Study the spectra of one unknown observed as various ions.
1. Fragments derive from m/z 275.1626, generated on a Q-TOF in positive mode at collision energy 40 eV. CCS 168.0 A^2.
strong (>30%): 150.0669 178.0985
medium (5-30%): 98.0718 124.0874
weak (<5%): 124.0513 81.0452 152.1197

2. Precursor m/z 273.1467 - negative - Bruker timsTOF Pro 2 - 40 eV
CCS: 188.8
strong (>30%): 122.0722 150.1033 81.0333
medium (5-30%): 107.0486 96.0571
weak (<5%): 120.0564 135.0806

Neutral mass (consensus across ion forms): 274.1553 from 275.1626 as [M+H]+; 274.1540 from 273.1467 as [M-H]-
{"formula": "C13H18N6O", "fragments": "from the [M-H]- precursor, 150.1033 C8H12N3-; 122.0722 C6H8N3-; 120.0564 C6H6N3-; 96.0571 C4H6N3-", "smiles": "Cn1ccc(NC(=O)Nc2cc(C3CCC3)nn2C)n1"}
